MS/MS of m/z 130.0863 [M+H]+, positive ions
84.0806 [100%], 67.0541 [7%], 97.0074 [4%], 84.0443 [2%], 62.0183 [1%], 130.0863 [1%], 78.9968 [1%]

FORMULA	C6H11NO2
NEUTRAL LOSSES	CH2O2 (formic acid (or H2O + CO)) to 84.0806
RDBE	2
CLASS	Carboxylic acids and derivatives / Amino acids, peptides, and analogues
SMILES	NC1(C(=O)O)CCCC1
NAME	cycloleucine
INSTRUMENT	Orbitrap ID-X
COLLISION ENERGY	30% (normalized)
